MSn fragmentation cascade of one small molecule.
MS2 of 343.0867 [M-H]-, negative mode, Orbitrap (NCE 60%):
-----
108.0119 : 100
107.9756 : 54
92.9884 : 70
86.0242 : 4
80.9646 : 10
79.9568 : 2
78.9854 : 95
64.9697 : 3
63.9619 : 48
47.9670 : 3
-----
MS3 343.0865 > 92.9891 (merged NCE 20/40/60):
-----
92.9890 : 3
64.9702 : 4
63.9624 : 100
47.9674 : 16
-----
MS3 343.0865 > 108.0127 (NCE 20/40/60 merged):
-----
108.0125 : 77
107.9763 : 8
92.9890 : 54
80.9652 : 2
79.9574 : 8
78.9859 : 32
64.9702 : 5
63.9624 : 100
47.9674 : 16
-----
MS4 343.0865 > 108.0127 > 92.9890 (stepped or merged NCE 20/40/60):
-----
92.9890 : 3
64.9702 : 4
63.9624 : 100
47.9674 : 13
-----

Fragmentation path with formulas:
C16H15N4O3S- -(C15H12N3O)-> CH3NO2S-
C16H15N4O3S- -(C14H9N3O)-> C2H6NO2S- -(CH3)-> CH3NO2S-
1. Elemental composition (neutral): C16H16N4O3S
2. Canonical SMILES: c12ccccc1cnn2-c1ccc(NC(=O)CS(=O)(=O)NC)cc1
